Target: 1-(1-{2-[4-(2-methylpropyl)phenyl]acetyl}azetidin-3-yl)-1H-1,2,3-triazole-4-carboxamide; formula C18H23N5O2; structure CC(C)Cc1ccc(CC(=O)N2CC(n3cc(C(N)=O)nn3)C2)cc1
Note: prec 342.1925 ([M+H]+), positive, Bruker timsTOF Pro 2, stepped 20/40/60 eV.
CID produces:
mz_values: [77.0389,79.0540,91.0541,105.0700,117.0699,123.0555,129.0699,140.0824,147.1175,167.0740,168.0861,173.1326,224.1431,225.1411,226.1596,230.1546,253.1705,286.1917,314.1865,342.1923]
intensity_values: [7.1,6.3,38.7,100.0,8.1,22.8,7.6,7.3,99.9,6.2,23.5,16.5,36.1,17.6,6.4,11.1,39.5,6.4,6.4,32.3]
Ion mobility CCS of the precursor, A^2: 196.3
